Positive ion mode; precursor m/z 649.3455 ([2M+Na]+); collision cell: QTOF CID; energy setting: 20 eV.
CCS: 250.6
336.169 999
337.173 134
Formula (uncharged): C18H23N3O2. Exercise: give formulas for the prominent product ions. 336.169 C18H23N3NaO2+. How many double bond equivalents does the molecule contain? 9.
